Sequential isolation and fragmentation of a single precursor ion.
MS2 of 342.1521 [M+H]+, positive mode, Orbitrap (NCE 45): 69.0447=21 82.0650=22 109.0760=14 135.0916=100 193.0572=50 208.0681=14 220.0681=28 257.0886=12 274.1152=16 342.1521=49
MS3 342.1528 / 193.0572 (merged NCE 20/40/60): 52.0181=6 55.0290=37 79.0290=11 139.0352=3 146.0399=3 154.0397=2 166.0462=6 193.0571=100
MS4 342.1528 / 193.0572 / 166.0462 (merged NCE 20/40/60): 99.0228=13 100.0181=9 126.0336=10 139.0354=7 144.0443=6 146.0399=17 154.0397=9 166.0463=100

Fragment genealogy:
C18H18F2N5+, minus C8H11N3 gives C10H7F2N2+, minus CHN gives C9H6F2N+
Anyone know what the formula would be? C18H17F2N5. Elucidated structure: Fc1cccc(F)c1-c1ccc(N2CCC(c3ncc[nH]3)CC2)nn1.
